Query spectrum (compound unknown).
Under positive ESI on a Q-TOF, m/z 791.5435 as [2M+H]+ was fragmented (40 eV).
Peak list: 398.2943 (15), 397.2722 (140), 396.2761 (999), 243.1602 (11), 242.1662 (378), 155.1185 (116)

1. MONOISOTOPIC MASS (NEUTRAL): 395.2685
2. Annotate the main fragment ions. 396.2761 C23H34N5O+, 242.1662 C15H20N3+, 155.1185 C8H15N2O+
3. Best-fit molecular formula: C23H33N5O
4. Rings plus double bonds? 10
5. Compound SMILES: CC1(C)Cc2c(cnn2-c2ccccc2)CN(C(=O)NCCC2CCC(N)C2)C1
